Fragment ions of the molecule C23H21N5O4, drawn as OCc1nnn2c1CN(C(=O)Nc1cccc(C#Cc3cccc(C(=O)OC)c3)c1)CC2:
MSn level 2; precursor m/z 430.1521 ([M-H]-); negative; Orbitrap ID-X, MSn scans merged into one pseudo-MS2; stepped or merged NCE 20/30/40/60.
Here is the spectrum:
over 30%:
52.019 [C3H2N-],95.061,153.078 [C6H9N4O-],250.087 [C16H12NO2-]
5 to 30%:
40.019 [C2H2N-],42.035 [C2H4N-],80.038 [C4H4N2-],81.033 [C3H3N3-],110.036 [C4H4N3O-],123.068 [C5H7N4-],135.068 [C6H7N4-],430.152 [C23H20N5O4-]
